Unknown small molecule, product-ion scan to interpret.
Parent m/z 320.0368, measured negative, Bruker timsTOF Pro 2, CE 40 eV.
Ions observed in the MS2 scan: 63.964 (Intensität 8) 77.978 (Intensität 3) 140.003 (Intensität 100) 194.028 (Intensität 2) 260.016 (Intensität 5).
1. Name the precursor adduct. [M-H]-
2. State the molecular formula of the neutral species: C12H16ClNO5S
3. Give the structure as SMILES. COC(=O)C(C)(C)NS(=O)(=O)c1ccc(OC)c(Cl)c1
